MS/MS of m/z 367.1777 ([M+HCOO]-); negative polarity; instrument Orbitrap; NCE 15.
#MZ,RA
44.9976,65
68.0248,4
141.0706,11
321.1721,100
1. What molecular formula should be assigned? C19H22N4O
2. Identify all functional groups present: amide, benzene ring
3. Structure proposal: CC(C)C(Cn1ccnn1)NC(=O)Cc1cccc2ccccc12
